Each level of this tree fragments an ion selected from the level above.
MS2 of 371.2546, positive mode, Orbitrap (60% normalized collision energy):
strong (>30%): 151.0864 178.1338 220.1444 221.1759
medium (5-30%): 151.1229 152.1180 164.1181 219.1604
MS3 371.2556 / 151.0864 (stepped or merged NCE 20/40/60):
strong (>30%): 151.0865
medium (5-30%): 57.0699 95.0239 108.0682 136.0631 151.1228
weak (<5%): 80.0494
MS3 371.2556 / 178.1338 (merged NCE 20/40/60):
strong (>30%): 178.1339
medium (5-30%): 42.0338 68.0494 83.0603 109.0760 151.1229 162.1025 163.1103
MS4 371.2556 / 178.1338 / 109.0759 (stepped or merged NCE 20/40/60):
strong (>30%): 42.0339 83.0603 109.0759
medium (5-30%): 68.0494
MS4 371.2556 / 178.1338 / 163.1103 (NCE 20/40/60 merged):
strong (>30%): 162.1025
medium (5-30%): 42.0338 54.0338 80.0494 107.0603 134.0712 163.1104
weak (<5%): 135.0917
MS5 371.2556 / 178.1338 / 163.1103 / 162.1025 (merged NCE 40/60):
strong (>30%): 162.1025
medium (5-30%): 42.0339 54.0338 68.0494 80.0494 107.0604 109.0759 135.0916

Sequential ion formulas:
C20H31N6O+, minus C12H20N4 gives C8H11N2O+
C20H31N6O+, minus C10H15N3O gives C10H16N3+, minus C4H7N gives C6H9N2+
C20H31N6O+, minus C10H15N3O gives C10H16N3+, minus CH3 gives C9H13N3+, minus H gives C9H12N3+
ADDUCT	[M+H]+
FORMULA	C20H30N6O
SMILES	Cc1cc(N2CCN(C(=O)c3cn[nH]c3C(C)(C)C)CC2)nc(C(C)C)n1
